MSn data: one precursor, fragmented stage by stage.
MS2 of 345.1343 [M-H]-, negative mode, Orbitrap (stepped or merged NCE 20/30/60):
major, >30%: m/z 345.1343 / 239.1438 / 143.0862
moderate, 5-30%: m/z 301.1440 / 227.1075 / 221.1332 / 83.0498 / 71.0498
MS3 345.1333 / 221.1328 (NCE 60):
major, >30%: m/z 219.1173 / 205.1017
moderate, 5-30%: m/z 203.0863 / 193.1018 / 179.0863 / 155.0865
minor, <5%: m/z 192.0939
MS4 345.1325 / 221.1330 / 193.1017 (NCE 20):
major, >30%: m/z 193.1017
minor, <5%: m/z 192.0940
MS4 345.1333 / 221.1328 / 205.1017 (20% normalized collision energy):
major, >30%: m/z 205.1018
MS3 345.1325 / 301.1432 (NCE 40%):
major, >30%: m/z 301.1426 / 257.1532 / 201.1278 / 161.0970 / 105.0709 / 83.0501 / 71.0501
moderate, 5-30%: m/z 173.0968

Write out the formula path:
C19H21O6-, minus C2H4O6 gives C17H17-, minus C2H4 gives C15H13-
C19H21O6-, minus C2H4O6 gives C17H17-, minus CH4 gives C16H13-
C19H21O6-, minus CO2 gives C18H21O4-
Elemental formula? C19H22O6. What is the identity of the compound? Gibberellins. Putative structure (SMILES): C12(C)C(=O)OC3(C=CC1O)C1CCC4(O)CC1(CC4=C)C(C(=O)O)C32. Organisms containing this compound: Prunus persica, Prunus davidiana, Prunus cerasus, Prunus avium, among others.
